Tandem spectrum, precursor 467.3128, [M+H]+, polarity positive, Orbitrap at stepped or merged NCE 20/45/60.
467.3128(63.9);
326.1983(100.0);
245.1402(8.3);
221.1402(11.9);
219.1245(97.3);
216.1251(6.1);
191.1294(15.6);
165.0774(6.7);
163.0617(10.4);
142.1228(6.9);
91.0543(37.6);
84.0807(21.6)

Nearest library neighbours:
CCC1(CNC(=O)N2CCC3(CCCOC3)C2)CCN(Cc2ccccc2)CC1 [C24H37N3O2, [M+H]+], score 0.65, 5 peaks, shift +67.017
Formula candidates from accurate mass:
C26H38N6O2 (-0.2 ppm), C25H48ClFO2S (+1.6 ppm), C28H47ClOS (+4.1 ppm), C19H43FN8S2 (+4.1 ppm); 36 CHNOPSFCl formulas within 5 ppm
Formula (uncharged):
C26H38N6O2
Major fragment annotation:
326.1983 C18H24N5O+; 245.1402 C13H17N4O+; 221.1402 C11H17N4O+; 219.1245 C11H15N4O+; 191.1294 C10H15N4+; 142.1228 C8H16NO+; 91.0543 C7H7+; 84.0807 C5H10N+
Inferred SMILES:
c1ccc(CNC(=O)c2cnc(N3CCN(CC4CCCOC4)CC3)nc2NCC(C)C)cc1
